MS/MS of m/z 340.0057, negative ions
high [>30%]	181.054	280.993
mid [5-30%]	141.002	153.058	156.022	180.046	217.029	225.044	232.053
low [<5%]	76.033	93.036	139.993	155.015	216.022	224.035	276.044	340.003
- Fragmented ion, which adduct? [M-H]-
- Deduce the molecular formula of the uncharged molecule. C14H12ClNO5S
- Identify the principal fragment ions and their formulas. 280.993 C12H8ClNO3S-, 156.022 C7H7ClNO-, 141.002 C6H5O2S-, 93.036 C6H5O-
- What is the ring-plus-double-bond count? 9
- Output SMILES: COc1ccc(Cl)c(NS(=O)(=O)c2ccc(C(=O)O)cc2)c1
- Instrument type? Bruker timsTOF Pro 2
- Which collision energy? 40 eV
- Collision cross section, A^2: 173.2
